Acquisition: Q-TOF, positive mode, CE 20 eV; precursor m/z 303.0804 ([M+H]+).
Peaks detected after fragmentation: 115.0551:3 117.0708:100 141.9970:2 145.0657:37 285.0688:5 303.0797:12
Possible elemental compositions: C12H15FN2O4S (-1.8 ppm), C15H14N2O3S (+2.0 ppm), C9H14ClF3N4O2 (-8.7 ppm); 59 CHNOPSFCl formulas within 10 ppm. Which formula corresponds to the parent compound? C15H14N2O3S. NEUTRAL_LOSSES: H2O (water) to 285.0688. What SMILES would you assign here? c1cccc(C2(C(=O)NCc3nc(C(=O)O)cs3)CC2)c1. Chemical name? 2-{[(1-phenylcyclopropyl)formamido]methyl}-1,3-thiazole-4-carboxylic acid.
